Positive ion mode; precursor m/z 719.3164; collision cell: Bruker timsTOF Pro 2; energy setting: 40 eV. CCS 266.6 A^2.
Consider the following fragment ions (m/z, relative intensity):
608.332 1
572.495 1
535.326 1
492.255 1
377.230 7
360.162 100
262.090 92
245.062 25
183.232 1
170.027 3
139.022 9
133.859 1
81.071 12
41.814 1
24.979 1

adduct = [2M+H]+
formula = C20H25NO3S
fragments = 360.162 C20H26NO3S+, 262.090 C14H16NO2S+, 81.071 C6H9+
smiles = Cc1ccc(S(=O)(=O)c2ccc(CNC3CC(O)C3(C)C)cc2)cc1
